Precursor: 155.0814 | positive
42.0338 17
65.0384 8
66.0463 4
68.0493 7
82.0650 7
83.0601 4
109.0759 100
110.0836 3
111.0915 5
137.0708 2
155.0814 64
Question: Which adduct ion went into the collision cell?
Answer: [M+H]+
Question: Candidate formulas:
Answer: C7H10N2O2 (-0.7 ppm)
Question: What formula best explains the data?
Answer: C7H10N2O2
Question: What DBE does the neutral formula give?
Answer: 4
Question: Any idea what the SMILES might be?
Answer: Cc1cc(CC(=O)O)n(C)n1
Question: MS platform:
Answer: Orbitrap ID-X, MSn scans merged into one pseudo-MS2
Question: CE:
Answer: merged NCE 20/30/40/45/60
